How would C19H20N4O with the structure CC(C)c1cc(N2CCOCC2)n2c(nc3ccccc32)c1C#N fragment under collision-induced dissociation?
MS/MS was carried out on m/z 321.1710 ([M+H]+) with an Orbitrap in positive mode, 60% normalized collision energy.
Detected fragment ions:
(197.094;0.09)
(209.094;0.08)
(210.102;0.15)
(220.087;0.18)
(221.094;0.10)
(233.082;0.08)
(235.098;0.14)
(247.097;0.11)
(248.106;0.10)
(249.115;0.19)
(250.121;0.35)
(260.106;0.07)
(261.113;0.85)
(262.121;0.46)
(263.129;0.54)
(275.129;0.18)
(277.144;0.42)
(305.139;0.84)
(306.147;0.42)
(321.171;1.00)
